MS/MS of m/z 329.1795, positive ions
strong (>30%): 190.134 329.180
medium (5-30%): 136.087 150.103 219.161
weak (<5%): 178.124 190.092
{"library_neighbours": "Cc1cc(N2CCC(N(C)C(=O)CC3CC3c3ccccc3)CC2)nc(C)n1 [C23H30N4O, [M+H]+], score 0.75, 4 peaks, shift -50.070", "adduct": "[M+H]+", "formula": "C18H24N4S", "precursor_ion": "C18H25N4S+", "fragments": "190.134 C11H16N3+, 150.103 C8H12N3+, 136.087 C7H10N3+", "smiles": "Cc1cc(C)nc(N2CCC(N3CCc4sccc4C3)CC2)n1", "instrument": "Orbitrap ID-X", "collision_energy": "20% (normalized)"}
